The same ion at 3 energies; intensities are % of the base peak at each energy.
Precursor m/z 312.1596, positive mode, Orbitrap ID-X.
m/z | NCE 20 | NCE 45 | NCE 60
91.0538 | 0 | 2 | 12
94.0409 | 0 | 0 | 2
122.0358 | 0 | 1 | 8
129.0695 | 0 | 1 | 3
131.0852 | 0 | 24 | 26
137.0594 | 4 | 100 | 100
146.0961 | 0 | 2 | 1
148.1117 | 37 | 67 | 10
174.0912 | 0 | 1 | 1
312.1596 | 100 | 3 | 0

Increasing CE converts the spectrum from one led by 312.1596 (C19H22NO3+) to one led by 137.0594 (C8H9O2+).
{"adduct": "[M+H]+", "fragments": "148.1117 C10H14N+, 137.0594 C8H9O2+, 131.0852 C10H11+, 91.0538 C7H7+", "formula": "C19H21NO3", "smiles": "COc1cc(CC(=O)N2CCC(c3ccccc3)C2)ccc1O"}
